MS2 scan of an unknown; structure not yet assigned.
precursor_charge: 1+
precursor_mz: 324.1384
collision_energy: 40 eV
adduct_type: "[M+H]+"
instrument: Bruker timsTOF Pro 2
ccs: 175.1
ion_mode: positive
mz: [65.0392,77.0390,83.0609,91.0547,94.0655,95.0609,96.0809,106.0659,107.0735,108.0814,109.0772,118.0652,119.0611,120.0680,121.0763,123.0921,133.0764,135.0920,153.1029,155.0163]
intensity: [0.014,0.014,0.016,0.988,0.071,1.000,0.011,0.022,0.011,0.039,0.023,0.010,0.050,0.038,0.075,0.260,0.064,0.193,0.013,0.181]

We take [M+H]+, so the intact neutral weighs 324.1384 - 1.0073 = 323.1311 Da.
Of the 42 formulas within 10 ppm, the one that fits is C15H21N3O3S (+2.4 ppm, RDBE 7).
Fragments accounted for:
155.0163 C7H7O2S+, loss of C8H15N3O
135.0920 C8H11N2+, loss of C7H11NO3S
133.0764 C8H9N2+, loss of C7H13NO3S
123.0921 C7H11N2+, loss of C8H11NO3S
121.0763 C7H9N2+, loss of C8H13NO3S
119.0611 C7H7N2+, loss of C8H15NO3S
95.0609 C5H7N2+, loss of C10H15NO3S
94.0655 C6H8N+, loss of C9H14N2O3S
91.0547 C7H7+, loss of C8H15N3O3S
Substructure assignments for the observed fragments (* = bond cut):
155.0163 *S(=O)(=O)c1ccc(C)cc1
135.0920 *CC(C*)Cc1cnn(C)c1
133.0764 *CC(C*)Cc1cnn(C)c1
95.0609 *Cc1cnn(C)c1
Hit: N-{3-hydroxy-2-[(1-methyl-1H-pyrazol-4-yl)methyl]propyl}-4-methylbenzene-1-sulfonamide, C15H21N3O3S, Cc1ccc(S(=O)(=O)NCC(CO)Cc2cnn(C)c2)cc1
